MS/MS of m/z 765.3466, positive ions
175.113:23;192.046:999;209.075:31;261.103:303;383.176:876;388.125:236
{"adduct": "[2M+H]+", "formula": "C22H23FN2O3", "fragments": "383.176 C22H24FN2O3+; 261.103 C14H14FN2O2+", "smiles": "CCOc1ccc(C2CCCN2C(=O)c2cc3c(cc2F)NC(=O)CC3)cc1", "instrument": "Bruker timsTOF Pro 2", "collision_energy": "20/40/60 eV combined", "ccs": "280.9"}
